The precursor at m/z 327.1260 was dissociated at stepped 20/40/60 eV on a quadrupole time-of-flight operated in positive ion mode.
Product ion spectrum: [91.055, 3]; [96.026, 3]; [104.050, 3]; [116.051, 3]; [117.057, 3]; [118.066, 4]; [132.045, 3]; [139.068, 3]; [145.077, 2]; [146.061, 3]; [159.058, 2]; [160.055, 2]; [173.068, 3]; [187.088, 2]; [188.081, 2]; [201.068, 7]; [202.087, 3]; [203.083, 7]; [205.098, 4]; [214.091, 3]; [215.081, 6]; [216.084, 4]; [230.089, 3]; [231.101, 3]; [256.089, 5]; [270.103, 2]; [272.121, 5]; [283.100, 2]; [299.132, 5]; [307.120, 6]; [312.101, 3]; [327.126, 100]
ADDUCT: [M+H]+
FRAGMENTS: 307.120 C17H15N4O2+; 299.132 C16H16FN4O+; 215.081 C12H11N2O2+; 203.083 C11H11N2O2+; 96.026 C5H3FN+
NEUTRAL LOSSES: FH (hydrogen fluoride) to 307.120; CO (carbon monoxide) to 299.132
FORMULA: C17H15FN4O2
RDBE: 12
SMILES: n1cccc(F)c1N(C)C(=O)c1cc(C2CC2)nc2onc(C)c12
